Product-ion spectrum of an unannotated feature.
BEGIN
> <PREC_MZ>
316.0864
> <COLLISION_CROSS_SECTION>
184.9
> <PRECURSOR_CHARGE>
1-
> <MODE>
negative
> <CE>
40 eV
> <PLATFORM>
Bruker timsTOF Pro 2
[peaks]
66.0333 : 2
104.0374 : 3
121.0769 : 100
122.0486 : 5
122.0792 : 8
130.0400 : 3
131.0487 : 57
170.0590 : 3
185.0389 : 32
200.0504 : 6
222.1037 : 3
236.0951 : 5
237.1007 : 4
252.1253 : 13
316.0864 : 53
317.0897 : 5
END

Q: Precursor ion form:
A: [M-H]-
Q: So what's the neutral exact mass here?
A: 317.0946
Q: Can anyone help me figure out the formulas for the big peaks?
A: 200.0504 C7H10N3O2S-; 185.0389 C7H9N2O2S-; 121.0769 C7H9N2-
Q: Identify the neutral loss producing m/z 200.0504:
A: C7H4N2
Q: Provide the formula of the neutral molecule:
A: C14H15N5O2S
Q: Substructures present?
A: aniline nitrogen, sulfonamide, benzene ring, pyrazole
Q: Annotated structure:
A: C1CC1c1cc(S(=O)(=O)Nc2cccc3[nH]ncc23)n(C)n1
